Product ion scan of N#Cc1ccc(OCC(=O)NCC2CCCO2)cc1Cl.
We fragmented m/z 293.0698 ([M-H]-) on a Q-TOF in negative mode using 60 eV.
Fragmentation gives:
{116.014 ... 100 / 151.991 ... 44 / 88.020 ... 18 / 89.004 ... 10 / 115.030 ... 3 / 89.998 ... 3}
CCS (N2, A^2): 167.3
